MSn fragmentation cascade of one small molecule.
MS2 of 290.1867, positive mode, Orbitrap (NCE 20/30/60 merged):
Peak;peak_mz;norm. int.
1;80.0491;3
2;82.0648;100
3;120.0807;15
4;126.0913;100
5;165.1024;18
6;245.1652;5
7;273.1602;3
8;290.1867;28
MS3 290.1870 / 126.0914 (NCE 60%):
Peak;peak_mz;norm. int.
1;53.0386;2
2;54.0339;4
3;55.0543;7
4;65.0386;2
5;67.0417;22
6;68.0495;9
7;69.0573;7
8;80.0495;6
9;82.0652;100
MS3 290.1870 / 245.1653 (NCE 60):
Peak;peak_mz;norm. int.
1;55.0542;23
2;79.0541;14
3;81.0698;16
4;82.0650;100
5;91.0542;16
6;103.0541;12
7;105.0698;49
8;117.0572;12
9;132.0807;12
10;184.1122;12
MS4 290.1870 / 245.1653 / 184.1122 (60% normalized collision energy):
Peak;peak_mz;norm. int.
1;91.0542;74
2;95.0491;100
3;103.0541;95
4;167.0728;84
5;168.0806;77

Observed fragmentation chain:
C16H24N3O2+, minus C9H12N2O gives C7H12NO+
C16H24N3O2+, minus CH3NO gives C15H21N2O+, minus C2H7NO gives C13H14N+
ADDUCT	[M+H]+
FORMULA	C16H23N3O2
SMILES	NC(=O)C(Cc1ccccc1)NC(=O)CCC1CCNC1
NAME	3-phenyl-2-[3-(pyrrolidin-3-yl)propanamido]propanamide
